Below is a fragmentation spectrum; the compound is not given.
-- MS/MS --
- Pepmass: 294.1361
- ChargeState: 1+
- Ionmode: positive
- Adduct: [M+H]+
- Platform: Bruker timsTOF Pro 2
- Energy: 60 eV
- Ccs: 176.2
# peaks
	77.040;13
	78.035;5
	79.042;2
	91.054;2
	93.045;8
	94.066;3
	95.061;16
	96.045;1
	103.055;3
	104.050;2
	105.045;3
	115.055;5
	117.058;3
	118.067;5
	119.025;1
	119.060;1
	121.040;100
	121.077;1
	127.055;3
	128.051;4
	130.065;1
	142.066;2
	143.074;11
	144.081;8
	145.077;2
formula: C16H15N5O
smiles: Cc1c(CC(=O)Nc2ccncc2)nnn1-c1ccccc1
name: 2-(5-methyl-1-phenyl-1H-1,2,3-triazol-4-yl)-N-(pyridin-4-yl)acetamide
